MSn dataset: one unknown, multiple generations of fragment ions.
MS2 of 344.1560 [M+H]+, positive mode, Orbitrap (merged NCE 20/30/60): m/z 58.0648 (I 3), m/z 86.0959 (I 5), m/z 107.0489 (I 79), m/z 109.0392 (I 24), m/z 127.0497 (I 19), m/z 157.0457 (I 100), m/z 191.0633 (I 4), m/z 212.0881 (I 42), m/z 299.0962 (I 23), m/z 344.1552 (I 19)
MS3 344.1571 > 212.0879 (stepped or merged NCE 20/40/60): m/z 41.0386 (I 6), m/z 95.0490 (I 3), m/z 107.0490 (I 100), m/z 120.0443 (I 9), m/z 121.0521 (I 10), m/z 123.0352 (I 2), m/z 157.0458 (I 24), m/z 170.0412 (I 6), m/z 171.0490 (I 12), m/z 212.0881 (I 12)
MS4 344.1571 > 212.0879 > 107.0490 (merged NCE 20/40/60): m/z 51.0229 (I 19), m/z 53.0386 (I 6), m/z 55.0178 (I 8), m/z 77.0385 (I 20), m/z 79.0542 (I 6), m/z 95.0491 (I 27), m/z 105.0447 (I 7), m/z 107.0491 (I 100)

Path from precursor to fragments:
C19H20F2N3O+ -(C8H8N2)-> C11H12F2NO+ -(C4H5F2N)-> C7H7O+
1. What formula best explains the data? C19H19F2N3O
2. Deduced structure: Cc1nc2ccccc2n1C1CN(Cc2ccc(OC(F)F)cc2)C1
